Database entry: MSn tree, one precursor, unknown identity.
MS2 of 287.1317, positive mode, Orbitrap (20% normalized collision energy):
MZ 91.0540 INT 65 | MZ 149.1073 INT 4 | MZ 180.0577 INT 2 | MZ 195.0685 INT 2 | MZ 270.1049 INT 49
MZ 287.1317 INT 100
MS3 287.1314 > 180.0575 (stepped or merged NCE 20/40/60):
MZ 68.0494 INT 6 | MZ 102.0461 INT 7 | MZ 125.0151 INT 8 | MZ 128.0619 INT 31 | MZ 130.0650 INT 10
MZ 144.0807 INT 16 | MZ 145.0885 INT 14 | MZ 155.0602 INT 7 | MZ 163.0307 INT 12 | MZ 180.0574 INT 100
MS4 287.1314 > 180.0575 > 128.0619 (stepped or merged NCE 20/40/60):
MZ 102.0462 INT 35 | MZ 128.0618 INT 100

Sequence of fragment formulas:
C17H20ClN2+ -(C7H9N)-> C10H11ClN+ -(ClH3N)-> C10H8+
adduct: [M+H]+
formula: C17H19ClN2
smiles: NC1CN(Cc2ccccc2)CC1c1ccc(Cl)cc1
